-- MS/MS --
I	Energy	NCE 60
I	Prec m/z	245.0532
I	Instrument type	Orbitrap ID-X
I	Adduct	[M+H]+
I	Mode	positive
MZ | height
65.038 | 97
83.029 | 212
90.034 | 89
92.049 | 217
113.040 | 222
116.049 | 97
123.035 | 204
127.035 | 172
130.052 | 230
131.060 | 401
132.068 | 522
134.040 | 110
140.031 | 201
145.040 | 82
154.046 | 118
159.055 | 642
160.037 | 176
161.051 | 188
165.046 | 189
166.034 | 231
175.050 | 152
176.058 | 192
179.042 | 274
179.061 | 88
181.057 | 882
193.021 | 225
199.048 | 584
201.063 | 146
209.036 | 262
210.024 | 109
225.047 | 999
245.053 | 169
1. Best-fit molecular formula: C10H7F3N2O2
2. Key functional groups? carboxylic acid, benzene ring, imidazole, trifluoromethyl
3. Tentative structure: Cn1c(C(F)(F)F)nc2cc(C(=O)O)ccc21
